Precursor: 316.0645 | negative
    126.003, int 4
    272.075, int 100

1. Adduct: [M-H]-
2. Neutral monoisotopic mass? 317.0722
3. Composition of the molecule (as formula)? C16H15NO4S
4. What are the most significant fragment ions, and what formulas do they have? 272.075 C15H14NO2S-; 126.003 C5H4NOS-
5. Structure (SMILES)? O=C(O)c1ccc(C(=O)NCC2CCOc3ccccc32)s1
6. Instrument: Bruker timsTOF Pro 2
7. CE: 20 eV
8. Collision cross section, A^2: 261.7
